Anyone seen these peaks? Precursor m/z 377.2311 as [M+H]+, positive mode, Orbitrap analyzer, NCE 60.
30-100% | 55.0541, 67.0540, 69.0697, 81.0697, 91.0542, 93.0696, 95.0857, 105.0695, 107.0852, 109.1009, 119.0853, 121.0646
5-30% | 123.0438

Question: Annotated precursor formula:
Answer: C22H33O5+
Question: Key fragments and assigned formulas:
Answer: 119.0853 C9H11+, 109.1009 C8H13+, 105.0695 C8H9+, 67.0540 C5H7+, 55.0541 C4H7+
Question: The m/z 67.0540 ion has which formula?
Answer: C5H7+
Question: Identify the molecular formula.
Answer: C22H32O5
Question: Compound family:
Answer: Lipids and lipid-like molecules > Prenol lipids > Diterpenoids
Question: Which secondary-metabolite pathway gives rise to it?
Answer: Terpenoids > Diterpenoids > Labdane diterpenoids
Question: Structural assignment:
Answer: CC(=O)OCC(=CC(=O)O)CCC1C(C)=CC(=O)C2C(C)(C)CCCC12C
Question: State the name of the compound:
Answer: 16-Acetoxy-6-oxo-7,13-labdadien-15-oic acid
Question: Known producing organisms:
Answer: Acritopappus confertus
